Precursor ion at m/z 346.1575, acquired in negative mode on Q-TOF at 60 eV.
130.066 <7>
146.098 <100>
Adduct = [M-H]-
Candidate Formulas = C18H22FN3O3 (+0.7 ppm), C15H23F2N3O4 (-2.6 ppm), C12H27ClFN3O5 (+7.1 ppm); 49 CHNOPSFCl formulas within 10 ppm
Formula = C18H22FN3O3
Precursor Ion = C18H21FN3O3-
Rdbe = 9
Smiles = CC(C)(CNC(=O)CNC(=O)NCc1ccco1)c1ccccc1F
